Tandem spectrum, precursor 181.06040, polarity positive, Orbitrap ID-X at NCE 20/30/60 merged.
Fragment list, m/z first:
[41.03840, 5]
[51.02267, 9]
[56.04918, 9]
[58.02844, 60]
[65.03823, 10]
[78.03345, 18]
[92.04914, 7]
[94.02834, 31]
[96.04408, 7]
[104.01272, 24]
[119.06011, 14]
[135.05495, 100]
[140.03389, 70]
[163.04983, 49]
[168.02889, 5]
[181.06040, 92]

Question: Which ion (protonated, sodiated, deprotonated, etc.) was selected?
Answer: [M+H]+
Question: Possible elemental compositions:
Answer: C6H10F2N2S (-0.8 ppm), C8H8N2O3 (-2.0 ppm)
Question: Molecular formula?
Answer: C8H8N2O3
Question: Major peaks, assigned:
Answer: 163.04983 C8H7N2O2+; 135.05495 C7H7N2O+; 58.02844 C2H4NO+
Question: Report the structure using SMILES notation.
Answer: CNC(=O)c1cccc(C(=O)O)n1
